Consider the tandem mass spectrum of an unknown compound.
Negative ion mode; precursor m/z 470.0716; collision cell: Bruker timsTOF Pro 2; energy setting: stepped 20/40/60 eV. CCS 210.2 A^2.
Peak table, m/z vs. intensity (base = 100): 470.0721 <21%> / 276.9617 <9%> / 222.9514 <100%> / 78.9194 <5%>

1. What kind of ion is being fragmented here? [M-H]-
2. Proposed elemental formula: C22H22BrN3O4
3. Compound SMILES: CCOc1cc2c(cc1NC(=O)CCn1cnc3ccc(Br)cc3c1=O)OC(C)C2
